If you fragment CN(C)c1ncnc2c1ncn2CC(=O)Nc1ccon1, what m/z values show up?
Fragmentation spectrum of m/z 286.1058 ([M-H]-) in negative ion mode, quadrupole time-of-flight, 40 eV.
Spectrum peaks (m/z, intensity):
|MZ|height|annotation|
|:---|:---|:---|
|90.008|24||
|117.020|16|C5HN4-|
|162.078|100|C7H8N5-|
Collision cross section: 179.2
